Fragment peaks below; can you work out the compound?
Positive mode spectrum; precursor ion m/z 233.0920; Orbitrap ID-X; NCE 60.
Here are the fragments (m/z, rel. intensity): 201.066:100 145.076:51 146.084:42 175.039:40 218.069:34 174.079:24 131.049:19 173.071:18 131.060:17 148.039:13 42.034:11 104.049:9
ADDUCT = [M+H]+
FORMULA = C12H12N2O3
NAME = 4-methoxy-3-(1-methyl-1H-pyrazol-3-yl)benzoic acid
SMILES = COc1ccc(C(=O)O)cc1-c1ccn(C)n1
